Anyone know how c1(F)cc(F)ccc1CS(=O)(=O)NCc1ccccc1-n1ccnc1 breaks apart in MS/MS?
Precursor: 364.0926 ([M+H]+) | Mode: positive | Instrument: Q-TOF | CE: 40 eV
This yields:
127.0363|57,
130.0660|5,
144.0692|4,
155.0615|4,
156.0688|3,
157.0771|25,
169.0695|5,
170.0726|5,
172.0878|100,
220.0547|6,
283.1046|3,
364.0929|3
Ion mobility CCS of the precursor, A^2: 176.9
